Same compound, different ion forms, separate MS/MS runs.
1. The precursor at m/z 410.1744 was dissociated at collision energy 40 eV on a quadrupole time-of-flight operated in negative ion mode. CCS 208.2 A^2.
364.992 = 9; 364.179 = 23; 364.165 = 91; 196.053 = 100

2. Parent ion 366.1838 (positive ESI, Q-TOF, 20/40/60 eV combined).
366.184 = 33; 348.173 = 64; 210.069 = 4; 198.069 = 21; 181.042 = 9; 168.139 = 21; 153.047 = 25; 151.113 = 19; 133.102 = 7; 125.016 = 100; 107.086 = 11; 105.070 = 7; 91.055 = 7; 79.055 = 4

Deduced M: 365.1762 from 410.1744 as [M+HCOO]-; 365.1765 from 366.1838 as [M+H]+.
Question: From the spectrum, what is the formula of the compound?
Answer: C20H28ClNO3
Question: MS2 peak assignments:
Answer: from the [M+HCOO]- precursor, 196.053 C10H11ClNO-
Question: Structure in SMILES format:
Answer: CC(Cc1ccccc1Cl)C(=O)NCC1CCC2(CCOCC2)C1O
